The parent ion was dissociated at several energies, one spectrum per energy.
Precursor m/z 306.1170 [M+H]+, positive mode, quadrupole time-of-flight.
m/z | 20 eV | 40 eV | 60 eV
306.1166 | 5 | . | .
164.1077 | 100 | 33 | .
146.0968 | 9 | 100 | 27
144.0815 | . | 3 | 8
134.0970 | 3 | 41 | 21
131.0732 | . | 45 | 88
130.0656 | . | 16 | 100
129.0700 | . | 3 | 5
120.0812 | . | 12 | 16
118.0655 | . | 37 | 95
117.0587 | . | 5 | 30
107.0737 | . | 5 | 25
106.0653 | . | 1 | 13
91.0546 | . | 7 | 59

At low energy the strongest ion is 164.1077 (C10H14NO+), but at high energy 130.0656 (C9H8N+) outgrows it.
Q: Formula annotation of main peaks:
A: 164.1077 C10H14NO+, 146.0968 C10H12N+, 134.0970 C9H12N+, 131.0732 C9H9N+, 130.0656 C9H8N+, 120.0812 C8H10N+, 118.0655 C8H8N+, 117.0587 C8H7N+
Q: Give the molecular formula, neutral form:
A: C16H19NO3S
Q: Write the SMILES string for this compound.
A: O=S(=O)(Cc1ccccc1NCCCO)c1ccccc1
